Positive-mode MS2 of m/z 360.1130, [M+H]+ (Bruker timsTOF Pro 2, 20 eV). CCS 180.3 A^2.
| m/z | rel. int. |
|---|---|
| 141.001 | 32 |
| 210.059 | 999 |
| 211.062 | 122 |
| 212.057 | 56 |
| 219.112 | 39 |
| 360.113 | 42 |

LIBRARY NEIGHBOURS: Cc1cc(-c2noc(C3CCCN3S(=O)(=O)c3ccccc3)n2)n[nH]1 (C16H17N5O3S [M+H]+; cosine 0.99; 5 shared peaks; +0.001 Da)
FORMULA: C16H17N5O3S
RDBE: 11
GROUPS: sulfonamide; benzene ring; pyrrolidine; pyrazole
SMILES: c1ccccc1S(=O)(=O)N1CCCC1c1nc(-c2n[nH]cc2C)no1
